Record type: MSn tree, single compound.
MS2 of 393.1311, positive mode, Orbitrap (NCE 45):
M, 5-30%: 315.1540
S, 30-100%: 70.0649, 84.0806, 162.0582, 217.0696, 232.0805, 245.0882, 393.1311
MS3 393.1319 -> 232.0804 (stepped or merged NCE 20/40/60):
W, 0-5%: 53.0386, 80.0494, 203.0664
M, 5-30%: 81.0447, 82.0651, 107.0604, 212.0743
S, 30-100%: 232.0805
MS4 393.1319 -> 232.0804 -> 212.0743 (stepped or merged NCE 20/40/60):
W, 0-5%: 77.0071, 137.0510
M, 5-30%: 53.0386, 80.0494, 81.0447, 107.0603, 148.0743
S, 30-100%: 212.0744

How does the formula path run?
C14H20F3N6O2S+ -(C6H11NO2S)-> C8H9F3N5+ -(FH)-> C8H8F2N5+
ADDUCT: [M+H]+
FORMULA: C14H19F3N6O2S
SMILES: Cc1c(NCC2CCCN2S(C)(=O)=O)nn2c(C(F)(F)F)nnc2c1C
